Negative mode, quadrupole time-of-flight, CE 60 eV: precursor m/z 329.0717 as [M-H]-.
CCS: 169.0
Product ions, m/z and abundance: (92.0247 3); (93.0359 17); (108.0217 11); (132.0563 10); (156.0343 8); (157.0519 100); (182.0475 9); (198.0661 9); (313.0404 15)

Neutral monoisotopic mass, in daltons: 330.0787
What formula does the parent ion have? C15H13N4O3S-
Can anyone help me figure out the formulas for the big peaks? 313.0404 C14H9N4O3S-, 157.0519 C8H5N4-, 93.0359 C6H5O-
Which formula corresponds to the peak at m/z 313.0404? C14H9N4O3S-
The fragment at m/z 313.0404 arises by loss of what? CH4
Provide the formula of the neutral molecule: C15H14N4O3S
Calc. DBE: 11
List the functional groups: methoxy, sulfonamide, benzene ring, pyridine, pyrazole
Molecular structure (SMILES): COc1ccccc1S(=O)(=O)Nc1cccnc1-n1cccn1
